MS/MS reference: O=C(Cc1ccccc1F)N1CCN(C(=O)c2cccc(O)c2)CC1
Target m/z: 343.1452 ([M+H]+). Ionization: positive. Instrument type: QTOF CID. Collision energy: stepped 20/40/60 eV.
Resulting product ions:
#1 65.0390 3 C5H5+
#2 93.0342 28
#3 109.0456 24 C7H6F+
#4 121.0293 100
#5 207.1135 16
#6 343.1458 15 C19H20FN2O3+
Collision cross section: 182.5
